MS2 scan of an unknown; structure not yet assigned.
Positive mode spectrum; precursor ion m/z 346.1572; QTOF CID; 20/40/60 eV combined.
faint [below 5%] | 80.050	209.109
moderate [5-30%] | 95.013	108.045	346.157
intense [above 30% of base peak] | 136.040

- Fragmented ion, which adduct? [M+H]+
- what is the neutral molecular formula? C18H20FN3O3
- Structure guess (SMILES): COc1cc(F)ccc1N1CCN(C(=O)c2ccc(=O)n(C)c2)CC1
- Title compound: 5-[4-(4-fluoro-2-methoxyphenyl)piperazine-1-carbonyl]-1-methyl-1,2-dihydropyridin-2-one
